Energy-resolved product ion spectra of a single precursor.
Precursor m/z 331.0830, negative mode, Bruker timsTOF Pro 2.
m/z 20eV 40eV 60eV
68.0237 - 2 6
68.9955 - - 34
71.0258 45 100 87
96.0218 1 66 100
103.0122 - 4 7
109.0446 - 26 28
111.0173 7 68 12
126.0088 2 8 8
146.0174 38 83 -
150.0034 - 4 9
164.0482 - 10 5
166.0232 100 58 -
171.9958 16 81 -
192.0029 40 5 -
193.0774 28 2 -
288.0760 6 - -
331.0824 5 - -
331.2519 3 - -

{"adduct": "[M-H]-", "formula": "C13H12F4N4O2", "smiles": "O=C(NCCc1ccc(F)cc1)NCc1nc(C(F)(F)F)no1", "name": "1-[2-(4-fluorophenyl)ethyl]-3-{[3-(trifluoromethyl)-1,2,4-oxadiazol-5-yl]methyl}urea"}
